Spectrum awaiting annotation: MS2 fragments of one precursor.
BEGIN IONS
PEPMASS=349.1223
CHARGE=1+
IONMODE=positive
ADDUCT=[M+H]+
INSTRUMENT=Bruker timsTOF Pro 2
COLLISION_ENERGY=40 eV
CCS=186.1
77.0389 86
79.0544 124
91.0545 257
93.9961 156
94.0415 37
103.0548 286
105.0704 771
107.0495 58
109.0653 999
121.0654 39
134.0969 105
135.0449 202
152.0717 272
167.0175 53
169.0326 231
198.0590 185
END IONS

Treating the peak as [M+H]+ leaves a neutral of 349.1223 - 1.0073 = 348.1150 Da.
Mass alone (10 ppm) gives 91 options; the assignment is C17H20N2O4S, error +1.9 ppm, RDBE 9.
Reading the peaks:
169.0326 C8H9O2S+, loss of C9H12N2O2
152.0717 C8H10NO2+, loss of C9H11NO2S
135.0449 C8H7O2+, loss of C9H14N2O2S
109.0653 C7H9O+, loss of C10H12N2O3S
105.0704 C8H9+, loss of C9H12N2O4S
103.0548 C8H7+, loss of C9H14N2O4S
91.0545 C7H7+, loss of C10H14N2O4S; benzyl/tropylium
Record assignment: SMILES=CNS(=O)(=O)c1cccc(C(C)NC(=O)c2ccc(C)c(O)c2)c1; formula=C17H20N2O4S
